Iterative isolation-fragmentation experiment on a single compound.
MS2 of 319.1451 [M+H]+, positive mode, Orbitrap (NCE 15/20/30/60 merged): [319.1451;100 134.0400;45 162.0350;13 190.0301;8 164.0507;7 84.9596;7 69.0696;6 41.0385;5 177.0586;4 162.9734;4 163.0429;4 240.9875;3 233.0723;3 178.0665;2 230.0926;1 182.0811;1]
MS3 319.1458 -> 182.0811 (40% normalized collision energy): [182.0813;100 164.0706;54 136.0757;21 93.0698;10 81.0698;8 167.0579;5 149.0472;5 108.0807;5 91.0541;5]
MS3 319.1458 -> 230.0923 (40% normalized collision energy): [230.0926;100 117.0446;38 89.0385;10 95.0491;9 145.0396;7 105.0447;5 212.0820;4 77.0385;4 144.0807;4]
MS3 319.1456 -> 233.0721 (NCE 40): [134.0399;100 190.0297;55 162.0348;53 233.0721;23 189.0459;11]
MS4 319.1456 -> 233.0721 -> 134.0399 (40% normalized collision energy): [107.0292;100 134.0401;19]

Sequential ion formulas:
C17H20FN2O3+ -(C5H10O)-> C12H10FN2O2+ -(C4H5NO2)-> C8H5FN+
1. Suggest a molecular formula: C17H19FN2O3
2. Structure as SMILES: CCC1(C)COCCN1C(=O)c1cc(=O)[nH]c2ccc(F)cc12
